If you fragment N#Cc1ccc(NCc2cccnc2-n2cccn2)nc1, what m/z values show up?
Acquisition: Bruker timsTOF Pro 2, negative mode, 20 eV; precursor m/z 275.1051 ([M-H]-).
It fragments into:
m/z	intensità	assegnazione
67.031	619	C3H3N2-
117.046	1000	C7H5N2-
118.044	77
142.041	57	C8H4N3-
207.067	608	C12H7N4-
258.081	23	C15H8N5-
275.106	435	C15H11N6-
